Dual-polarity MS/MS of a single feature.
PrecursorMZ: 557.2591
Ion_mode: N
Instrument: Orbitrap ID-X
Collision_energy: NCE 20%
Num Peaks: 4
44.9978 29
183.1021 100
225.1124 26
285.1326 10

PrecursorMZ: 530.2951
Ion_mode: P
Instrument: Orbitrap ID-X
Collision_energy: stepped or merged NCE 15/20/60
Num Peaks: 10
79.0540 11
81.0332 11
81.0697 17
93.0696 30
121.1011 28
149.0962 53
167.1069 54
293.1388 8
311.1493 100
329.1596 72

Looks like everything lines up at 512.2609 from 557.2591 as [M+HCOO]-, 512.2613 from 530.2951 as [M+NH4]+ neutral.
1. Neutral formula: C26H40O10
2. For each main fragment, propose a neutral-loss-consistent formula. from the [M+NH4]+ precursor, 329.1596 C16H25O7+, 311.1493 C16H23O6+, 167.1069 C10H15O2+, 149.0962 C10H13O+, 93.0696 C7H9+
3. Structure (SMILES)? CC(C)(O)C1CC=C(C(=O)OCC2OC(OC(=O)C3=CCC(C(C)(C)O)CC3)C(O)C(O)C2O)CC1
4. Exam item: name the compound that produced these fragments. Cuniloside B
5. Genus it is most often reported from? Eucalyptus
